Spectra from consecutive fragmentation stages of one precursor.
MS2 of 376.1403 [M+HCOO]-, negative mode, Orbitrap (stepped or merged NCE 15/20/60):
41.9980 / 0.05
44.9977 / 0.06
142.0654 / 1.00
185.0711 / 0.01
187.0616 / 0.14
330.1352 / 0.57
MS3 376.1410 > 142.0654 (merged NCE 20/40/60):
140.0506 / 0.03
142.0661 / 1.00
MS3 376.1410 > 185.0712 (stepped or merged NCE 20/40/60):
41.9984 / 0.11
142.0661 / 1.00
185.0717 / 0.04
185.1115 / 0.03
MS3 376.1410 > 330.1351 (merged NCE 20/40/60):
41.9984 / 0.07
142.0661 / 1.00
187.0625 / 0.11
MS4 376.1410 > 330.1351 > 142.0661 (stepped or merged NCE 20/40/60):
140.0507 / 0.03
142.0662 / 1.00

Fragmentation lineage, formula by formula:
C20H18N5O3- -(C10H10N4O3)-> C10H8N-
C20H18N5O3- -(C9H9N3O2)-> C11H9N2O-
C20H18N5O3- -(CH2O2)-> C19H16N5O- -(C9H8N4O)-> C10H8N-
What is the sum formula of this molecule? C19H17N5O
Top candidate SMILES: O=C(NCCc1nnc2ccccn12)Nc1cccc2ccccc12
Chemical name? 1-naphthalen-1-yl-3-[2-([1,2,4]triazolo[4,3-a]pyridin-3-yl)ethyl]urea
